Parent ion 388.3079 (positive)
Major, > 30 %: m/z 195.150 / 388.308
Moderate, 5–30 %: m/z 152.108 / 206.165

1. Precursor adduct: [M+H]+
2. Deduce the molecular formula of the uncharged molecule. C22H37N5O
3. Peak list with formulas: 206.165 C12H20N3+, 195.150 C11H19N2O+, 152.108 C9H14NO+
4. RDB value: 7
5. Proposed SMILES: N(C)(CC1CCCN(CC)C1c1cnn(C)c1)C(C)c1ncc(C(C)(C)C)o1
6. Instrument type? Bruker timsTOF Pro 2
7. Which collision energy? 20 eV
8. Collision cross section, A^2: 200.4
